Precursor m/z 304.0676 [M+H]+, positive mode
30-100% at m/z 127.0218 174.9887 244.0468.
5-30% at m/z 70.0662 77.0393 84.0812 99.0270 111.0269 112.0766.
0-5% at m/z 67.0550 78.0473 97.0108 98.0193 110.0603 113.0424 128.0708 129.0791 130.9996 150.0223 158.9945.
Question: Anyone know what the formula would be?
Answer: C12H17NO4S2
Question: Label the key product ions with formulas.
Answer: 244.0468 C10H14NO2S2+; 174.9887 C6H7O2S2+; 129.0791 C6H11NO2+; 112.0766 C6H10NO+; 111.0269 C6H7S+; 99.0270 C5H7S+; 84.0812 C5H10N+; 70.0662 C4H8N+
Question: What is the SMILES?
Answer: C1(N(CCC(=O)O)S(=O)(=O)c2sc(C)cc2C)CC1
Question: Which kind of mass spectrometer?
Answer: Bruker timsTOF Pro 2
Question: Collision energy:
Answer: stepped 20/40/60 eV
Question: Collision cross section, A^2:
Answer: 158.5
